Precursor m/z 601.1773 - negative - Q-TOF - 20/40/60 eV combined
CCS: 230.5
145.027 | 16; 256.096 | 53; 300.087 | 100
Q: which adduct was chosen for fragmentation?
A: [2M-H]-
Q: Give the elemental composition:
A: C14H14F3NO3
Q: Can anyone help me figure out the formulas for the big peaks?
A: 256.096 C13H13F3NO-
Q: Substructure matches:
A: carboxylic acid; amide; benzene ring; piperidine; trifluoromethyl
Q: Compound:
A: 1-[4-(trifluoromethyl)benzoyl]piperidine-3-carboxylic acid
Q: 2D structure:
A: O=C(O)C1CCCN(C(=O)c2ccc(C(F)(F)F)cc2)C1
